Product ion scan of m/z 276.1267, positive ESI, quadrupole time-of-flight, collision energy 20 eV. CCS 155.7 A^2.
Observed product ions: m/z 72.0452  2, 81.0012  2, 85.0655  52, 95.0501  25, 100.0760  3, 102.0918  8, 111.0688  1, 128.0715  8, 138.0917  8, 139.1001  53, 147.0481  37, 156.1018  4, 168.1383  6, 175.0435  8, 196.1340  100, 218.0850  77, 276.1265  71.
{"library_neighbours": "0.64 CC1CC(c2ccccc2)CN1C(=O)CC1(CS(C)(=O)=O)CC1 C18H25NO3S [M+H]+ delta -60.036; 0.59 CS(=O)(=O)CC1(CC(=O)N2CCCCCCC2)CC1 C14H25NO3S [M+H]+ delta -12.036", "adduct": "[M+H]+", "neutral_mass": "275.1191", "formula": "C12H21NO4S", "name": "(3R)-4-(1-methanesulfonylcyclopentanecarbonyl)-3-methylmorpholine", "smiles": "O1CCN(C(=O)C2(S(C)(=O)=O)CCCC2)C(C)C1"}
